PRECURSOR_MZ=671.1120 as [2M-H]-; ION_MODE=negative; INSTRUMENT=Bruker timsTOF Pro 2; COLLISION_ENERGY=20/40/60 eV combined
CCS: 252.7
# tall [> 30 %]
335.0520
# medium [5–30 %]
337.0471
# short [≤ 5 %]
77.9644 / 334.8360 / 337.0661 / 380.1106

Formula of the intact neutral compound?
C15H16N2O3S2
What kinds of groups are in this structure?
amide; sulfonamide; benzene ring; thiophene
Structure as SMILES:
NS(=O)(=O)c1cc(C(=O)N(CC2CC2)c2ccccc2)cs1
